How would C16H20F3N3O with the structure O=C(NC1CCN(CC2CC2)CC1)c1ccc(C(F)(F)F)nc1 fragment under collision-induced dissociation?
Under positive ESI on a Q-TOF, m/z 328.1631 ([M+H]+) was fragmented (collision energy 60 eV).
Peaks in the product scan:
ms2 = [(80.051,2),(82.066,10,"C5H8N+"),(84.082,20,"C5H10N+"),(96.026,3),(96.082,3,"C6H10N+"),(110.098,2,"C7H12N+"),(126.016,2),(138.129,6,"C9H16N+"),(143.042,2,"C6H5F2N2+"),(146.022,100,"C6H3F3N+"),(174.016,75,"C7H3F3NO+"),(243.075,3,"C11H10F3N2O+")]
CCS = 178.9
